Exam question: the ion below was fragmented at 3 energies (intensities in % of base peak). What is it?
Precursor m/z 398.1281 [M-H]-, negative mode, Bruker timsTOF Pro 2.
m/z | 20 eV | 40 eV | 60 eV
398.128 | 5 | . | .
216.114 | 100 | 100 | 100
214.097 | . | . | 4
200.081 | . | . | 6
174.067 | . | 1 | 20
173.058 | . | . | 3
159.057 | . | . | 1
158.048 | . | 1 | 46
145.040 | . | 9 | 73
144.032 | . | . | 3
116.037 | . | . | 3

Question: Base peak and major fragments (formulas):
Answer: 216.114 C12H14N3O-; 174.067 C9H8N3O-; 145.040 C8H5N2O-
Question: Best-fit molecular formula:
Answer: C21H22ClN3O3
Question: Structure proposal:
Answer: COc1ccc(Cl)cc1CC(=O)N(Cc1nc2ccccc2c(=O)[nH]1)C(C)C
